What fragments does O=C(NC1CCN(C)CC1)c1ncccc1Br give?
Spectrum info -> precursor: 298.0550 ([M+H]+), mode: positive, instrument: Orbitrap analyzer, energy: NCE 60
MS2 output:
Mass INTENSITY ion
44.050 27 C2H6N+
55.054 95 C4H7+
70.065 73 C4H8N+
96.081 11 C6H10N+
98.096 100 C6H12N+
141.102 14 C7H13N2O+
173.955 18
182.955 10 C6H4BrN2+
